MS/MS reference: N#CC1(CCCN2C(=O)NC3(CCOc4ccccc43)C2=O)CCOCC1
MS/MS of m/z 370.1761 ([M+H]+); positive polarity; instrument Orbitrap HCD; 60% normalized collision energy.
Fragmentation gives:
53.0384	3
67.0539	3
77.0383	9
79.0539	40
91.0540	3
95.0488	45
95.0852	7
103.0540	13
105.0444	8
105.0696	4
107.0488	26
107.0851	5
122.0963	4
131.0489	100
148.0755	16
159.0438	14
